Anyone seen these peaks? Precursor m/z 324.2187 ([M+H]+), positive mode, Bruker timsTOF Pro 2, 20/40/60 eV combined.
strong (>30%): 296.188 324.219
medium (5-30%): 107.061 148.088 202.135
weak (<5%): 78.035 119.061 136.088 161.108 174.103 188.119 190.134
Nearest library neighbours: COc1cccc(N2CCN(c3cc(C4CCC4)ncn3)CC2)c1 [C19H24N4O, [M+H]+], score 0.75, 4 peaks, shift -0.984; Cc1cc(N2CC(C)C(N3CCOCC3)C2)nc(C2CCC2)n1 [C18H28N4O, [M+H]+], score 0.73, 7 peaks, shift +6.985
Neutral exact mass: 323.2110
What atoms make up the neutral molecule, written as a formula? C19H25N5
Which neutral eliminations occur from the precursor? C2H4 (ethylene) to 296.188
Moieties: pyridine; pyrrolidine; pyrimidine
Name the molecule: N-{[1-(2-cyclobutyl-6-methylpyrimidin-4-yl)pyrrolidin-3-yl]methyl}pyridin-2-amine
Propose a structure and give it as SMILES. Cc1cc(N2CCC(CNc3ccccn3)C2)nc(C2CCC2)n1
